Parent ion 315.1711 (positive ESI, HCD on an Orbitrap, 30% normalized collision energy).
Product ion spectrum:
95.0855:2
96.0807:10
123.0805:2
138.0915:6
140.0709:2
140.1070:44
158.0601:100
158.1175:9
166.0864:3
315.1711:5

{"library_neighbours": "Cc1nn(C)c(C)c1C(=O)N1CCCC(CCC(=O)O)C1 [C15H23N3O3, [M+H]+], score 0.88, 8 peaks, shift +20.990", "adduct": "[M+H]+", "neutral_mass": "314.1630", "formula": "C18H22N2O3", "precursor_ion": "C18H23N2O3+", "smiles": "Cc1[nH]c2ccccc2c1C(=O)N1CCCC(CCC(=O)O)C1"}
